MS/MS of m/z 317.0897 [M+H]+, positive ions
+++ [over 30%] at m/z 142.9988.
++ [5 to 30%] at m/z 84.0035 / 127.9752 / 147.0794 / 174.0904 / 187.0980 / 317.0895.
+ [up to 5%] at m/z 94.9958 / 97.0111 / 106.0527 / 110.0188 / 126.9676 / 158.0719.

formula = C15H16N4S2
fragments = 187.0980 C10H11N4+, 174.0904 C9H10N4+, 142.9988 C6H7S2+, 127.9752 C5H4S2+, 84.0035 C4H4S+
smiles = c1cc(NCc2ccc(SC)s2)cc(-c2n[nH]c(C)n2)c1
name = 3-(5-methyl-1H-1,2,4-triazol-3-yl)-N-{[5-(methylsulfanyl)thiophen-2-yl]methyl}aniline
instrument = Bruker timsTOF Pro 2
collision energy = 20/40/60 eV combined
ccs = 171.0
